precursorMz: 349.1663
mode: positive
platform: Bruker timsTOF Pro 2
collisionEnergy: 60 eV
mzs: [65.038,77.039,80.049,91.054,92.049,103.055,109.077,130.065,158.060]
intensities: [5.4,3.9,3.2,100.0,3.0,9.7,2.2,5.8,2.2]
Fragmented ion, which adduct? [M+H]+
exact_mass_neutral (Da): 348.1586
Molecular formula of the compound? C20H20N4O2
Best-matching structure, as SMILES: O=C(c1cn(Cc2ccccc2)nn1)N1CCC(Oc2ccccc2)C1
